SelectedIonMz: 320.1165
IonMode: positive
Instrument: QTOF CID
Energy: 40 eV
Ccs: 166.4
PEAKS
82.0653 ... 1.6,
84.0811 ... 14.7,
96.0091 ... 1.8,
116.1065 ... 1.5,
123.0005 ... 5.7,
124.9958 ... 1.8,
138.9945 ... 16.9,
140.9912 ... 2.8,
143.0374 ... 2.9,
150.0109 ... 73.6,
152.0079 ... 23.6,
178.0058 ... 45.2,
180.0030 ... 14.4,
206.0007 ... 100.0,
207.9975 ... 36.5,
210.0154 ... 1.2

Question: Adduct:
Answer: [M+H]+
Question: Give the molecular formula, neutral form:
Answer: C16H18ClN3O2
Question: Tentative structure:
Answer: CNCC1CCN(C(=O)c2ncoc2-c2ccccc2Cl)C1
Question: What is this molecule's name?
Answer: ({1-[5-(2-chlorophenyl)-1,3-oxazole-4-carbonyl]pyrrolidin-3-yl}methyl)(methyl)amine
